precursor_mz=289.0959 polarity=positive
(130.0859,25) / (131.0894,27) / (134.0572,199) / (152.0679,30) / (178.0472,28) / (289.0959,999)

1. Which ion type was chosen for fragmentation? [M+Na]+
2. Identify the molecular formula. C13H15FN2O3
3. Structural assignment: O=C(O)C1CCCN(C(=O)Nc2ccccc2F)C1
4. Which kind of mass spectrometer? Orbitrap ID-X
5. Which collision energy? NCE 20
